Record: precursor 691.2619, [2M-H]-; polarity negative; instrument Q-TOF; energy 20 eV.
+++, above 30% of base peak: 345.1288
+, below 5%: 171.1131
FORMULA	C18H22N2O3S
PRECURSOR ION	C36H43N4O6S2-
SMILES	CN(CC(=O)O)C1CCN(C(=O)Cc2csc3ccccc23)CC1
